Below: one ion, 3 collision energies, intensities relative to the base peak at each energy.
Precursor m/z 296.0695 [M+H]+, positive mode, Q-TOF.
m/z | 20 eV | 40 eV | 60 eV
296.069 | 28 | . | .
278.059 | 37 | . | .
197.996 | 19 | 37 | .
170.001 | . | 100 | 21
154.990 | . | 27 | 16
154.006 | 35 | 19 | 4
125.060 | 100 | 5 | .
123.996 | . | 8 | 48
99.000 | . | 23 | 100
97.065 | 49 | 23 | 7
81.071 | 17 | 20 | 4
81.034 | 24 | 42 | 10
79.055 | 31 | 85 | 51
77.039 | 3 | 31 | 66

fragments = 278.059 C14H13ClNO3+, 197.996 C8H5ClNO3+, 170.001 C7H5ClNO2+, 154.990 C7H4ClO2+, 154.006 C7H5ClNO+, 125.060 C7H9O2+, 123.996 C6H3ClN+, 97.065 C6H9O+
formula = C14H14ClNO4
name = 3-chloro-5-{7-oxabicyclo[2.2.1]heptane-2-amido}benzoic acid
smiles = O=C(O)c1cc(Cl)cc(NC(=O)C2CC3CCC2O3)c1
